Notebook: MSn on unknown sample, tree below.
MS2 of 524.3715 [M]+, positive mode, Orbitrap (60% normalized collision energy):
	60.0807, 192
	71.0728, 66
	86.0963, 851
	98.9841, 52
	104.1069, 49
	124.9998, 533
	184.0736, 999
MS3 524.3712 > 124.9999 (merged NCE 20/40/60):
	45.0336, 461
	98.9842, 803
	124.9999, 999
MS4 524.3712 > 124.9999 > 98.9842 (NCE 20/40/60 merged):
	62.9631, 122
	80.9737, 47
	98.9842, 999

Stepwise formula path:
C26H55NO7P+ -(C24H49NO3)-> C2H6O4P+ -(C2H2)-> H4O4P+
From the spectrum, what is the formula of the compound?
C26H55NO7P+
Assigned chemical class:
Lipids and lipid-like molecules > Glycerophospholipids > Glycerophosphocholines
Name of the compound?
Platelet activating factor
Structure, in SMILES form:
CCCCCCCCCCCCCCCCOCC(COP(=O)(O)OCC[N+](C)(C)C)OC(C)=O
